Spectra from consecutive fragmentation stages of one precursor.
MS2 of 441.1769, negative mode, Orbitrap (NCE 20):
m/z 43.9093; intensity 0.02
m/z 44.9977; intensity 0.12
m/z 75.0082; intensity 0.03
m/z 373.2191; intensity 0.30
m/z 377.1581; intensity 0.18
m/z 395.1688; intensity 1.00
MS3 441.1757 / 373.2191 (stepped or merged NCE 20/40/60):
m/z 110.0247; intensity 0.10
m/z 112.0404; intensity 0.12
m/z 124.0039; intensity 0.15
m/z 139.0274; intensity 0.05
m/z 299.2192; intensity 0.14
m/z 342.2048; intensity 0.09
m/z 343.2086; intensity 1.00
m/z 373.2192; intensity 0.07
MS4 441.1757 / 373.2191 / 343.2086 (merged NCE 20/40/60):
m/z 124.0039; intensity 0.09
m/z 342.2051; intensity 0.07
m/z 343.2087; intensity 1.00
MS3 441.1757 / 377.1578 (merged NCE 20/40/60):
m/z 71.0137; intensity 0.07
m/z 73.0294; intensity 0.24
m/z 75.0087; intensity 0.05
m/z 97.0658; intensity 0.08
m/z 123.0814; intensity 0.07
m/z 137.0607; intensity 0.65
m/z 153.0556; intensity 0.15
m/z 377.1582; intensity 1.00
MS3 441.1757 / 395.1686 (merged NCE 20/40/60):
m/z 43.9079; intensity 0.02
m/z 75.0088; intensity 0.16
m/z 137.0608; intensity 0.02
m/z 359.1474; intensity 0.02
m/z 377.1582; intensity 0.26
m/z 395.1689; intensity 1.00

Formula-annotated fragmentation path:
C21H29O10-, minus CH4O3 gives C20H25O7-
C21H29O10-, minus CH2O2 gives C20H27O8-
adduct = [M+HCOO]-
formula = C20H28O8
class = Lipids and lipid-like molecules > Prenol lipids > Terpene lactones
np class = Terpenoids; Triterpenoids; Quassinoids
smiles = CC1=CC(=O)C(O)C2(C)C1CC1OC(=O)C(O)C3(O)C(C)C(O)C(O)C2C13C
name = 14,15beta-dihydroxyklaineanone
